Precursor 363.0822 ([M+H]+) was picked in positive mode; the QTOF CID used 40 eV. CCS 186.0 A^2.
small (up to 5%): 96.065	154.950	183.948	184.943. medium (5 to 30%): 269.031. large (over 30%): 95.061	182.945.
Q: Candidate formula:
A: C16H19BrN4O
Q: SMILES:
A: Cc1n[nH]cc1CN1CCN(C(=O)c2ccc(Br)cc2)CC1
